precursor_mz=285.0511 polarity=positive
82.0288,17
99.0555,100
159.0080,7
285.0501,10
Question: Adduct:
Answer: [M+H]+
Question: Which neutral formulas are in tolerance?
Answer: C12H10F2N2O2S (+2.5 ppm), C17H7F3O (-3.8 ppm), C10H12F3O4P (+4.6 ppm), C6H12F4N2O4S (-5.5 ppm), C8H10F2N2O7 (-6.3 ppm); 49 CHNOPSFCl formulas within 10 ppm
Question: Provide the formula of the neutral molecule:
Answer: C12H10F2N2O2S
Question: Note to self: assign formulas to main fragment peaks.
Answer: 159.0080 C7H5F2S+, 99.0555 C4H7N2O+, 82.0288 C4H4NO+
Question: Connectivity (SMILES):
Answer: Cc1cc(NC(=O)CSc2ccc(F)cc2F)on1
Question: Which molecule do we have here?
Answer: 2-[(2,4-difluorophenyl)sulfanyl]-N-(3-methyl-1,2-oxazol-5-yl)acetamide
Question: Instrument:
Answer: Bruker timsTOF Pro 2
Question: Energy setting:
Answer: stepped 20/40/60 eV
Question: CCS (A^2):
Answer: 160.7
